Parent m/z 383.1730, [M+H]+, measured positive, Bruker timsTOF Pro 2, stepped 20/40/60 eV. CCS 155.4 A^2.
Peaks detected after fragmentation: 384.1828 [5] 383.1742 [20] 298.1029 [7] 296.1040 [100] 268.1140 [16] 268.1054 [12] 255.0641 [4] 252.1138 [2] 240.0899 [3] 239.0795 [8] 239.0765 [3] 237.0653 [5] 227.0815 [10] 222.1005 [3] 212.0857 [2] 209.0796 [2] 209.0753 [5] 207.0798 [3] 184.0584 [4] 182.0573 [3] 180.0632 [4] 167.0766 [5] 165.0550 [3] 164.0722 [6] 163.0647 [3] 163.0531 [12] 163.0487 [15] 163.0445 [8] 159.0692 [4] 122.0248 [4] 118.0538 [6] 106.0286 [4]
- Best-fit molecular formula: C20H22N4O4
- Structure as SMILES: c1cc(NC(=O)c2ccc(C(=O)NC)nc2)cc(C(=O)N2CCOCC2)c1C
